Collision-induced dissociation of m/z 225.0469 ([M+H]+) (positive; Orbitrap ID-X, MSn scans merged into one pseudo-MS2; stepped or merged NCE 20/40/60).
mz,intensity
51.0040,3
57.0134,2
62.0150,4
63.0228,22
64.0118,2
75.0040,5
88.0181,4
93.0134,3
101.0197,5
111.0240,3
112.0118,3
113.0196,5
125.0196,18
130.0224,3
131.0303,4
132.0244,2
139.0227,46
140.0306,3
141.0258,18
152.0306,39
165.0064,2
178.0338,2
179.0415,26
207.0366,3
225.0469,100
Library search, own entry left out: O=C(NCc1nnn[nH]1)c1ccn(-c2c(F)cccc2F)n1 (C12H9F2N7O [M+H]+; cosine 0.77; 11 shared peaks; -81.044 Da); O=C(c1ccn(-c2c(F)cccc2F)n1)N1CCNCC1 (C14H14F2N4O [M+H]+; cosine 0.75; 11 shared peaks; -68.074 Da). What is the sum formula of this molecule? C10H6F2N2O2. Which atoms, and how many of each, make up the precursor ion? C10H7F2N2O2+. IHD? 8. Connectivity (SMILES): c1(F)cccc(F)c1-n1ccc(C(=O)O)n1.
